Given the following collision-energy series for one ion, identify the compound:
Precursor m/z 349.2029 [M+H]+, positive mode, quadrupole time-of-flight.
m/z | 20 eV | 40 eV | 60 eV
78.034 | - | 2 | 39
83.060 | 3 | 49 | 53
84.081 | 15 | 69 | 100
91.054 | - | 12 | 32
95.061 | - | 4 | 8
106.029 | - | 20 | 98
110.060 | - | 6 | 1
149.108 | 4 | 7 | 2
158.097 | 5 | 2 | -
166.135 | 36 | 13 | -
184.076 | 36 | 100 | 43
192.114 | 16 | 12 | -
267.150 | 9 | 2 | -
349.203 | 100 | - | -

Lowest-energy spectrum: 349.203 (C21H25N4O+) on top. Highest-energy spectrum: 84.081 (C5H10N+) on top.
Formula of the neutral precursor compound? C21H24N4O
Any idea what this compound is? 1-(5-benzyl-1H-pyrrole-2-carbonyl)-2-(1-methyl-1H-pyrazol-5-yl)piperidine
Report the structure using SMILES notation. c1cnn(C)c1C1CCCCN1C(=O)c1ccc(Cc2ccccc2)[nH]1
